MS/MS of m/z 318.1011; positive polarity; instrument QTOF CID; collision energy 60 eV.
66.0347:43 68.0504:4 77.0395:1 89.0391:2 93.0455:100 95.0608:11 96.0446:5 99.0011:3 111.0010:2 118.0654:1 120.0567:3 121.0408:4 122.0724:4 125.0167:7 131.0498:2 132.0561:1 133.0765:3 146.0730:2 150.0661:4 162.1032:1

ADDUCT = [M+H]+
NEUTRAL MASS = 317.0931
FORMULA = C16H16ClN3O2
PRECURSOR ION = C16H17ClN3O2+
FRAGMENTS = 95.0608 C5H7N2+; 93.0455 C5H5N2+; 66.0347 C4H4N+
DIAGNOSTIC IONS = 125.0167 = chlorobenzyl
SMILES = Cc1cc(C(=O)N2CCC(Oc3ccccc3Cl)C2)ncn1
